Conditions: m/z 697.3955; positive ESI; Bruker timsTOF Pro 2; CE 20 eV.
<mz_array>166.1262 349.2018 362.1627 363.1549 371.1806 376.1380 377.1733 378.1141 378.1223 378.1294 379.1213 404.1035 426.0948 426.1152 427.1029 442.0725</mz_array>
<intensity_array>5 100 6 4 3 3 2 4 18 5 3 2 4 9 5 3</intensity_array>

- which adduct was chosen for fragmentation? [2M+H]+
- Which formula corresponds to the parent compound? C21H24N4O
- Which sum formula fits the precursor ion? C42H49N8O2+
- Fragment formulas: 349.2018 C21H25N4O+
